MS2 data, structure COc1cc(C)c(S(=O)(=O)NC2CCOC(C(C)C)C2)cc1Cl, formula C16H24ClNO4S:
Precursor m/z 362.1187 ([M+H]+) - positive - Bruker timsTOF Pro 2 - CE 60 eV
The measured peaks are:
mz,intensity
65.0393,12
67.0548,65
71.0495,8
77.0391,81
79.0551,60
81.0704,97
89.0387,26
91.0549,74
94.0789,7
99.0006,17
105.0339,88
107.0855,11
109.1020,39
112.0081,56
119.0504,8
121.0291,8
125.0155,91
140.0029,12
155.0264,100
171.0212,11
CCS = 258.1
